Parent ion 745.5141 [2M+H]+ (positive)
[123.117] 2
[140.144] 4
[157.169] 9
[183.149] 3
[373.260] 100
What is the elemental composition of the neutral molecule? C21H32N4O2. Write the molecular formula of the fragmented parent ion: C42H65N8O4+. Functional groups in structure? amide; secondary amine; urea; benzene ring; piperidine. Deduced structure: CC1(C)CC(NC(=O)NCc2cccc(NC(=O)C3CC3)c2)CC(C)(C)N1. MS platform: Bruker timsTOF Pro 2. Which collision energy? stepped 20/40/60 eV. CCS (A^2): 274.3.
